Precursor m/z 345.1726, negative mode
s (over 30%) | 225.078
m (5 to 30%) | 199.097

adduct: [M-H]-
formula: C21H22N4O
precursor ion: C21H21N4O-
smiles: C1(c2n[nH]c(-c3cccc(NC(=O)Cc4cc(C)ccc4C)c3)n2)CC1
instrument: Bruker timsTOF Pro 2
collision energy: 40 eV
ccs: 204.3
